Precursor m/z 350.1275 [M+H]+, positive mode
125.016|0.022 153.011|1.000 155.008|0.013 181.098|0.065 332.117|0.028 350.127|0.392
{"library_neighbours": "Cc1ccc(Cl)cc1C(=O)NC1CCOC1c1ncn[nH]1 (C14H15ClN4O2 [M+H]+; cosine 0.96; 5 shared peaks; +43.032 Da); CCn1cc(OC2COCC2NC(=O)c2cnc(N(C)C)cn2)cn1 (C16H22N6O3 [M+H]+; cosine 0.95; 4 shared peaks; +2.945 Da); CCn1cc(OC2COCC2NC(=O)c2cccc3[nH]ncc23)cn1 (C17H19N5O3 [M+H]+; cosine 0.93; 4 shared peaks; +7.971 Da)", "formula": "C17H20ClN3O3", "fragments": "181.098 C9H13N2O2+, 153.011 C8H6ClO+", "smiles": "C1OCC(NC(=O)c2cccc(Cl)c2C)C1Oc1cnn(CC)c1", "name": "3-chloro-N-[(3S,4S)-4-[(1-ethyl-1H-pyrazol-4-yl)oxy]oxolan-3-yl]-2-methylbenzamide", "instrument": "Bruker timsTOF Pro 2", "collision_energy": "20 eV", "ccs": "183.9"}
